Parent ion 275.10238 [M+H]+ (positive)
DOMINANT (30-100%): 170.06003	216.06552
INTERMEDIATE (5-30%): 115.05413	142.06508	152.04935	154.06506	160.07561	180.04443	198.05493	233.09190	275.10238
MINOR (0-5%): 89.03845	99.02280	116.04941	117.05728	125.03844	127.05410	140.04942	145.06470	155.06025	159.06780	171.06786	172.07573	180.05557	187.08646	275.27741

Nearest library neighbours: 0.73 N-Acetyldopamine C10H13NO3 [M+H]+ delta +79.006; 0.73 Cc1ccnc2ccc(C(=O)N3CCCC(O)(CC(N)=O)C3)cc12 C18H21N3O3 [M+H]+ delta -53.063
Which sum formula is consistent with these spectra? C14H14N2O4
Composition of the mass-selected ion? C14H15N2O4+
What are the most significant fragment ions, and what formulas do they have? 216.06552 C12H10NO3+; 170.06003 C11H8NO+; 152.04935 C11H6N+
Which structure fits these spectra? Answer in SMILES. CC(=O)NC(Cc1cc(=O)[nH]c2ccccc12)C(=O)O
MS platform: Orbitrap ID-X, MSn scans merged into one pseudo-MS2
Which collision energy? stepped or merged NCE 20/30/40/60
